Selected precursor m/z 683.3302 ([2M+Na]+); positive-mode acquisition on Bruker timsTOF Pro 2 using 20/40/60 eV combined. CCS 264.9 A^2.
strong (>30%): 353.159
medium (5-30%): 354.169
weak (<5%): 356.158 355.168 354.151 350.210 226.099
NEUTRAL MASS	330.1692
FORMULA	C17H22N4O3
FRAGMENTS	353.159 C17H22N4NaO3+
SMILES	C(C(=O)Nc1c(C)n(C)n(-c2ccccc2)c1=O)N1CCOCC1
NAME	N-(1,5-dimethyl-3-oxo-2-phenyl-2,3-dihydro-1H-pyrazol-4-yl)-2-(morpholin-4-yl)acetamide
